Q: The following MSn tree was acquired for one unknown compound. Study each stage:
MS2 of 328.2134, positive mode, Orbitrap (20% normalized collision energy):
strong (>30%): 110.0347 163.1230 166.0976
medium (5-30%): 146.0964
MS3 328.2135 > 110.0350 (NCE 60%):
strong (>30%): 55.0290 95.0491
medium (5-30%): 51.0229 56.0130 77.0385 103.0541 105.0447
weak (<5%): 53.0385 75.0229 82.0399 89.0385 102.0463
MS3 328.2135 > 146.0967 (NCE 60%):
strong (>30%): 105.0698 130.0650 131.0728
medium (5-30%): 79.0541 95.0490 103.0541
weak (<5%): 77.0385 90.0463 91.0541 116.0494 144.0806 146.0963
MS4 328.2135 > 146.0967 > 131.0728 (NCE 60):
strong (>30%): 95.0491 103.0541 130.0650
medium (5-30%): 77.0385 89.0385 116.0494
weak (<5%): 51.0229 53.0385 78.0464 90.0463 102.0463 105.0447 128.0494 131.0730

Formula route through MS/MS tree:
C18H26N5O+ -(C14H22N2)-> C4H4N3O+
C18H26N5O+ -(C8H14N4O)-> C10H12N+ -(CH3)-> C9H9N+
1. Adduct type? [M+H]+
2. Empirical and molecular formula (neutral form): C18H25N5O
3. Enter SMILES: CN1CCN(C(=O)Nc2cnn(C(C)(C)C)c2)Cc2ccccc21
